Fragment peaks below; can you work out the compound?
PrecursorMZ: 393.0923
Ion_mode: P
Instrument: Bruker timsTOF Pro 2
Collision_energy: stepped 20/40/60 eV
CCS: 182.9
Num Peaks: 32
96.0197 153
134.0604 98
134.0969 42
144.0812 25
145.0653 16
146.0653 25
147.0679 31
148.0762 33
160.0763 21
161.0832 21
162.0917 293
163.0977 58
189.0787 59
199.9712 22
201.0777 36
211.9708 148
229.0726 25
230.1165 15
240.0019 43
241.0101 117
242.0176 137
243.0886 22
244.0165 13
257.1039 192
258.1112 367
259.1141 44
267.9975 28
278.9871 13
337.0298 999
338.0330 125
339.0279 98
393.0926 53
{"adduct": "[M+H]+", "neutral_losses": "C4H8 (butene) to 337.0298", "formula": "C17H21BrN4O2", "smiles": "c1c(C)c(Br)cc2c1OC(C)CN2C(=O)c1ncn(C(C)(C)C)n1"}
